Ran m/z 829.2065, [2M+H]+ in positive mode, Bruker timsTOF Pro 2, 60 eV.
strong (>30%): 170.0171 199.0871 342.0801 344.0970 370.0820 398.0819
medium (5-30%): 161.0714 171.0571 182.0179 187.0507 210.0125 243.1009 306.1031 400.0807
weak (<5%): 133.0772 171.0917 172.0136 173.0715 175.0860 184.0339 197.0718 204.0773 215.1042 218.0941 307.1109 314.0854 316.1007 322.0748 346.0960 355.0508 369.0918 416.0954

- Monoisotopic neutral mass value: 414.1007
- Candidate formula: C19H16ClFN6O2
- Give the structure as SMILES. n1nc(C(=O)Nc2ccc3c(c2)N(C(N)=O)CC3)c(C)n1-c1ccc(Cl)cc1F
